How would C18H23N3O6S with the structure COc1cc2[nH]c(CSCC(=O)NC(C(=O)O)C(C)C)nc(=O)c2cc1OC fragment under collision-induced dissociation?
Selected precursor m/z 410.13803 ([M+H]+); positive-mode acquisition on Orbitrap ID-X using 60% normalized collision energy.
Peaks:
```
265.06390=3;
251.04835=100;
236.02504=15;
235.01714=5;
223.05365=4;
220.08427=9;
219.07645=14;
207.07643=10;
207.02234=7;
205.06094=7;
192.06555=10;
190.04997=3;
189.06590=5;
180.06566=3;
164.07066=16;
72.08069=3
```
